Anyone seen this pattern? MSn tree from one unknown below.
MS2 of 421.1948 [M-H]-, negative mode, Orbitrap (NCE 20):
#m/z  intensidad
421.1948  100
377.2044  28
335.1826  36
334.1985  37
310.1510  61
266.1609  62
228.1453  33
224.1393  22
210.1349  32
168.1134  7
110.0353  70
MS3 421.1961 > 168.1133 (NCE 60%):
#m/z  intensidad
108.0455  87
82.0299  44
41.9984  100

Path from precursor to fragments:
C17H25N8O5- -(C9H11N5O4)-> C8H14N3O-
formula	C17H26N8O5
smiles	CN(CCC(N)CC(=O)NC1C=CC(n2ccc(N)nc2=O)OC1C(=O)O)C(=N)N
name	Blasticidin S
